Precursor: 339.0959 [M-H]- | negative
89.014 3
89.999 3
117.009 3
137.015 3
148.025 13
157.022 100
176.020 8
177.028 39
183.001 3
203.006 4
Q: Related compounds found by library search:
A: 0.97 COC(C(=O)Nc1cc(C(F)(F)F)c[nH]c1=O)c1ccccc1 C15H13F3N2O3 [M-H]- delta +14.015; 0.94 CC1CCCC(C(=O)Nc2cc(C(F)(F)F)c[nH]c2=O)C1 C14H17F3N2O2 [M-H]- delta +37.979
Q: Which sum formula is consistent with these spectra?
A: C16H15F3N2O3
Q: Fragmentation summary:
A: 183.001 C7HF2N2O2-, 177.028 C6H4F3N2O-, 176.020 C6H3F3N2O-, 157.022 C6H3F2N2O-, 148.025 C5H3F3N2-, 117.009 C6HN2O-
Q: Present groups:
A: amide, benzene ring, pyridine, trifluoromethyl
Q: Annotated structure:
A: CCOC(C(=O)Nc1cc(C(F)(F)F)c[nH]c1=O)c1ccccc1
Q: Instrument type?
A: Bruker timsTOF Pro 2
Q: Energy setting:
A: 60 eV
Q: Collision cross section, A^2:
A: 179.1
